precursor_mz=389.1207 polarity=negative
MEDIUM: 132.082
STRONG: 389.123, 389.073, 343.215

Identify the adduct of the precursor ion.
[M+Cl]-
Which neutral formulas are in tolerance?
C15H27FO6S (+0.2 ppm), C18H24ClFN2O2 (+0.7 ppm), C10H22F4N4O5 (-3.8 ppm), C10H22N6O8 (+3.9 ppm), C16H20F6N2 (-5.0 ppm); 33 CHNOPSFCl formulas within 5 ppm
What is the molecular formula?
C18H24ClFN2O2
2D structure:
CN(CC1(O)CCCC1)C(=O)NC1CC(c2ccc(F)c(Cl)c2)C1
Annotated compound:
3-[3-(3-chloro-4-fluorophenyl)cyclobutyl]-1-[(1-hydroxycyclopentyl)methyl]-1-methylurea
Instrument:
Orbitrap ID-X
Which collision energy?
stepped or merged NCE 15/20/60
